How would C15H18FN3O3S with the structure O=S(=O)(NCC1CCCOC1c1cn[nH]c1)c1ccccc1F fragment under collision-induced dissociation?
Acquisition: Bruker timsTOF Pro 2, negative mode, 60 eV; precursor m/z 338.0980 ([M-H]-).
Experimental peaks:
151.087:18[C8H11N2O-] 134.059:2 133.079:6 133.074:3 121.078:3 110.041:3 106.053:100 95.027:34 92.050:4[C6H6N-] 90.032:2 77.964:3[NO2S-]
Collision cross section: 193.3
